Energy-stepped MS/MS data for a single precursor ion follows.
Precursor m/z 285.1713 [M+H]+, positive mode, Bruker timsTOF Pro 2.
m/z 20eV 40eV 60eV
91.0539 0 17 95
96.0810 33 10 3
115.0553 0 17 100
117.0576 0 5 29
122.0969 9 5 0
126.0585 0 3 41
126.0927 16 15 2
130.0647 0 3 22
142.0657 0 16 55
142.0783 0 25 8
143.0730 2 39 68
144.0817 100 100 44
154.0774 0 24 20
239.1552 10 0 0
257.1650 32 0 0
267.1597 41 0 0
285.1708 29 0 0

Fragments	267.1597 C16H19N4+, 126.0927 C7H12NO+, 96.0810 C6H10N+, 91.0539 C7H7+
Formula	C16H20N4O
Smiles	Cc1ccccc1-n1cc(CN2CC(O)C3(CC3)C2)nn1
